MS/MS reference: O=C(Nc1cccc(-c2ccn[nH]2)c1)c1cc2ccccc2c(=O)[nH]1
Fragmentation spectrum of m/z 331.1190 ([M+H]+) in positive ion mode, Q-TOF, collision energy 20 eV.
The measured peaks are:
m/z = 144.045, 172.040, 313.109, 331.119
Rel. Int. = 20, 100, 30, 31
ann = C9H6NO+, C10H6NO2+, C19H13N4O+, C19H15N4O2+
Collision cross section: 173.0
